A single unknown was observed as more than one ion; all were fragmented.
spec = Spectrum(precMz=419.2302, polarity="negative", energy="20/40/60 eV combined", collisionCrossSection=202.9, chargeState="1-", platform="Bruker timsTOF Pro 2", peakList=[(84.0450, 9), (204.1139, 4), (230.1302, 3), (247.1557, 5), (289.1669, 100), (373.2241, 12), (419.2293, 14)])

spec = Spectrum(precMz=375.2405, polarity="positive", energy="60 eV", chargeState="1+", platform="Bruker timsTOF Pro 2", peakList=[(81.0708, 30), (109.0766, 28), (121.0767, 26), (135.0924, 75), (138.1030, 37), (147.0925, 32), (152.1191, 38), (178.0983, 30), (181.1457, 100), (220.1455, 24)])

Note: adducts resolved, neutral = 374.2320 from 419.2302 as [M+HCOO]-; 374.2332 from 375.2405 as [M+H]+.
Question: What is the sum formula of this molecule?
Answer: C20H30N4O3
Question: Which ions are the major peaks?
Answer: from the [M+H]+ precursor, 181.1457 C9H17N4+; 152.1191 C8H14N3+; 147.0925 C9H11N2+; 138.1030 C7H12N3+; 135.0924 C8H11N2+
Question: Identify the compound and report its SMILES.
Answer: Cn1cncc1C1CN(C(=O)CC2(O)CCCC2)CC1CNC(=O)C1CC1
